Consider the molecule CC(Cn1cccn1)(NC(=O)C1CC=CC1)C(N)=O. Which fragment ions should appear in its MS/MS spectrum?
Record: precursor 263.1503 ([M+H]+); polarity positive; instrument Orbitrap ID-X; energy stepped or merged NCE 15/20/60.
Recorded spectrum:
≤ 5 %	65.038 [C5H5+]	69.044 [C3H5N2+]	84.044 [C4H6NO+]	94.065 [C6H8N+]	95.049 [C6H7O+]	169.108 [C7H13N4O+]
5–30 %	56.049 [C3H6N+]	97.076 [C5H9N2+]	107.060 [C6H7N2+]	150.091 [C9H12NO+]	195.113 [C10H15N2O2+]	263.150 [C13H19N4O2+]
> 30 %	67.054 [C5H7+]	124.087 [C6H10N3+]	218.129 [C12H16N3O+]	246.124 [C13H16N3O2+]
